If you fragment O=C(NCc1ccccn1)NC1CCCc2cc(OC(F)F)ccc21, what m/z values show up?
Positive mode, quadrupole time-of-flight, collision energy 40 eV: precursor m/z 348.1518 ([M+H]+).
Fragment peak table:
- abundant (30-100%): 92.0495, 109.0762, 197.0777
- less abundant (5-30%): 129.0700, 135.0556, 147.0809, 149.0767
Ion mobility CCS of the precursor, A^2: 179.8
